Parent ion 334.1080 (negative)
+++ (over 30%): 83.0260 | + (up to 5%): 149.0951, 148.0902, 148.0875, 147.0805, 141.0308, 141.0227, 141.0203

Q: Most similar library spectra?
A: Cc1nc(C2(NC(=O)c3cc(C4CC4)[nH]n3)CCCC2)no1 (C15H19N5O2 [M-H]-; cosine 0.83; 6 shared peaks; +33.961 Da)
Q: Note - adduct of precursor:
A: [M-H]-
Q: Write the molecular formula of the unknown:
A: C15H18ClN5O2
Q: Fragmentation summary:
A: 148.0875 C8H10N3-, 141.0227 C6H6ClN2-, 83.0260 C3H3N2O-
Q: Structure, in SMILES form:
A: Cc1nc(C2(NC(=O)c3[nH]nc(C4CC4)c3Cl)CCCC2)no1
Q: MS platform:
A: Bruker timsTOF Pro 2
Q: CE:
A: 60 eV
Q: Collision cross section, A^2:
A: 186.9
